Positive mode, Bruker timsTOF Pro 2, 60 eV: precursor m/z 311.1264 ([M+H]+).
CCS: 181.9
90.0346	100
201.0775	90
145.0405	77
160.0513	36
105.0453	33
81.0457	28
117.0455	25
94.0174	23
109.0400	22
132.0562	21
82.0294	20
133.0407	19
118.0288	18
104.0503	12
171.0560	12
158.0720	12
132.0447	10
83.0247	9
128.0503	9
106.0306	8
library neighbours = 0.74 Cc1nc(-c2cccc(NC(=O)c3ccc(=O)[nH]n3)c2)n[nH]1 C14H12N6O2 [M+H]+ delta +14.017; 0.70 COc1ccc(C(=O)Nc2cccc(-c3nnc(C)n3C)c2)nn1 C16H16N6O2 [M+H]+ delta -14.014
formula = C15H14N6O2
fragments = 201.0775 C10H9N4O+, 90.0346 C6H4N+, 81.0457 C4H5N2+
groups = amide, methoxy, benzene ring
smiles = c1(-c2n[nH]c(C)n2)cccc(NC(=O)c2ccc(OC)nn2)c1
name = 6-methoxy-N-[3-(5-methyl-1H-1,2,4-triazol-3-yl)phenyl]pyridazine-3-carboxamide
